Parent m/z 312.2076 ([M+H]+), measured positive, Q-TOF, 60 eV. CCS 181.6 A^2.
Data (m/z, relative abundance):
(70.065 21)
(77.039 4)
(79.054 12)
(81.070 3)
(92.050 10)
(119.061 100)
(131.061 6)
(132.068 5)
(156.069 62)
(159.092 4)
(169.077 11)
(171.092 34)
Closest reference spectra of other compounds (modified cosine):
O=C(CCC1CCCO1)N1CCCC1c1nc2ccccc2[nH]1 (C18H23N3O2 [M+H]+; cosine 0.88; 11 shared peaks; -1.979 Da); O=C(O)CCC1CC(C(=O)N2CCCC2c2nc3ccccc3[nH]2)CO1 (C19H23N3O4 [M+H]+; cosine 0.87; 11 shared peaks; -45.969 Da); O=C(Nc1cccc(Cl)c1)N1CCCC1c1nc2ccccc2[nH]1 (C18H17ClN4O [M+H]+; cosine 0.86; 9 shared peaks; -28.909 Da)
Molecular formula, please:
C19H25N3O
Write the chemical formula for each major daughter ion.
171.092 C11H11N2+, 169.077 C11H9N2+, 156.069 C10H8N2+, 131.061 C8H7N2+, 119.061 C7H7N2+, 92.050 C6H6N+, 79.054 C6H7+, 70.065 C4H8N+
Which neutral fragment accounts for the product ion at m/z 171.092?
C8H15NO
Functional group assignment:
amide; benzene ring; pyrrolidine; imidazole
Structure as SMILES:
O=C(CCC1CCCC1)N1CCCC1c1nc2ccccc2[nH]1
